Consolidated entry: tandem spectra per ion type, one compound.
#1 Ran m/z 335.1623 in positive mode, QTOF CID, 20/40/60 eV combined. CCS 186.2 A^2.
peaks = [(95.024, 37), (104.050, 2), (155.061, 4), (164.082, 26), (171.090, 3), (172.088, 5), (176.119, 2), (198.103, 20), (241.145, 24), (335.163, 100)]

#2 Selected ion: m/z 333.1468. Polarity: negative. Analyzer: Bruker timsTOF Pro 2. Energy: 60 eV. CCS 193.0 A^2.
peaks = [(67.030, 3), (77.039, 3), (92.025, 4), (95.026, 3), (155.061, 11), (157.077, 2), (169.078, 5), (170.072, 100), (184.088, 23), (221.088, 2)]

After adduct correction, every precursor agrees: 334.1550 from 335.1623 as [M+H]+; 334.1541 from 333.1468 as [M-H]-.
1. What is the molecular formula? C18H18N6O
2. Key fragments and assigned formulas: from the [M+H]+ precursor, 241.145 C14H17N4+; 198.103 C12H12N3+; 172.088 C10H10N3+; 164.082 C8H10N3O+; 95.024 C4H3N2O+
3. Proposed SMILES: O=C(c1cn[nH]c1)N1CCN(c2ccnc(-c3ccccc3)n2)CC1
